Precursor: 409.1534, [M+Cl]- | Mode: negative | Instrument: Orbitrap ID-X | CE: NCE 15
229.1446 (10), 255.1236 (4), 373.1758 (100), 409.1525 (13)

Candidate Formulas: C17H30ClF3O3 (+1.2 ppm), C12H30N4O7S (+1.3 ppm), C26H24F2 (-1.6 ppm), C21H22N6O (-4.0 ppm); 38 CHNOPSFCl formulas within 5 ppm
Formula: C21H22N6O
Fragments: 373.1758 C21H21N6O-; 255.1236 C14H15N4O-; 229.1446 C13H17N4-
Groups: tertiary amine, nitrile, urea, benzene ring, piperidine, imidazole
Name: Glasdegib
Smiles: CN1CCC(NC(=O)Nc2ccc(C#N)cc2)CC1c1nc2ccccc2[nH]1
